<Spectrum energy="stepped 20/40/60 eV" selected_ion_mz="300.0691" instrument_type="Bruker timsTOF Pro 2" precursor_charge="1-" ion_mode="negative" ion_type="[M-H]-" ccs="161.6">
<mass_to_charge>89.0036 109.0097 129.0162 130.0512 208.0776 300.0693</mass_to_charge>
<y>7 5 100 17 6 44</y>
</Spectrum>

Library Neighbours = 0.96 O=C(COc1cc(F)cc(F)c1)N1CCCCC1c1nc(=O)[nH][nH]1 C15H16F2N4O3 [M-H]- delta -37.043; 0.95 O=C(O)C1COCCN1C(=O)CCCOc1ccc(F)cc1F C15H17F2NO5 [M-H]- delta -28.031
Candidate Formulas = C11H22Cl2NO2P (-0.5 ppm), C13H13F2NO5 (+0.7 ppm), C6H11ClF3N9 (-4.7 ppm), C11H10F3N5O2 (-7.6 ppm); 45 CHNOPSFCl formulas within 10 ppm
Formula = C13H13F2NO5
Smiles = O=C(O)C1CN(C(=O)COc2ccc(F)cc2F)CCO1
Name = 4-[2-(2,4-difluorophenoxy)acetyl]morpholine-2-carboxylic acid
